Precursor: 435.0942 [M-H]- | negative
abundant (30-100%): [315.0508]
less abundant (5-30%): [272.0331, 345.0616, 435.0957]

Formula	C20H20O11
Fragments	345.0616 C17H13O8-; 315.0508 C16H11O7-; 272.0331 C14H8O6-
Smiles	c1(=O)c2cc(OC)c(O)cc2oc2cc(O)c(C3OC(CO)C(O)C(O)C3O)c(O)c12
Name	7-O-Methylmangiferin
Main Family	Polygalaceae
Instrument	Orbitrap ID-X
Collision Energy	30% (normalized)
